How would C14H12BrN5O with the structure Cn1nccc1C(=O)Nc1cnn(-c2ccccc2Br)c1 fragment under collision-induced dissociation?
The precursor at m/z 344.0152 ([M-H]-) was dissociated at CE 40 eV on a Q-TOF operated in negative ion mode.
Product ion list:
strong (>30%): 78.919 234.951
medium (5-30%): 162.056 179.945 206.956 208.075 218.955
weak (<5%): 139.030
Ion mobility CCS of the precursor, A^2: 174.3
